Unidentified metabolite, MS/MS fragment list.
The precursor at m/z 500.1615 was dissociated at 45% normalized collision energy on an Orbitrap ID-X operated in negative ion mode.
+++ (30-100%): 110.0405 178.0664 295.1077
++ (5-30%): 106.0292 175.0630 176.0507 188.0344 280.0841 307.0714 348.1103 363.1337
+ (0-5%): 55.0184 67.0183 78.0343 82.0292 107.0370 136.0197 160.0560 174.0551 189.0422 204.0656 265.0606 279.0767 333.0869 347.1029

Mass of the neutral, [M-H]- basis: 500.1615 + 1.0073 = 501.1688 Da
Accurate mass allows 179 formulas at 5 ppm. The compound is C28H24FN3O5 (-2.4 ppm, 18 rings plus double bonds).
Breaking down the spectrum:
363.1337 C21H19N2O4-, loss of C7H4FNO
348.1103 C20H16N2O4-, loss of C8H7FNO
307.0714 C17H11N2O4-, loss of C11H12FNO
295.1077 C17H15N2O3-, loss of C11H8FNO2
280.0841 C16H12N2O3-, loss of C12H11FNO2
188.0344 C10H6NO3-, loss of C18H17FN2O2
175.0630 C10H9NO2-, loss of C18H14FN2O3
110.0405 C6H5FN-, loss of C22H18N2O5
106.0292 C6H4NO-, loss of C22H19FN2O4
Substructure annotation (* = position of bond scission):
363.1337 *C1(C(=O)Nc2ccc(Oc3ccnc4cc(OC)c(OC)cc34)cc2)CC1
295.1077 *Nc1ccc(Oc2ccnc3cc(OC)c(OC)cc23)cc1
175.0630 *Oc1ccc(NC(=O)C2(*)CC2)cc1
110.0405 *Nc1ccc(F)cc1
Any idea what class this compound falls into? Organooxygen compounds / Ethers
Everything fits Cabozantinib, C28H24FN3O5, SMILES COc1cc2nccc(Oc3ccc(NC(=O)C4(C(=O)Nc5ccc(F)cc5)CC4)cc3)c2cc1OC.
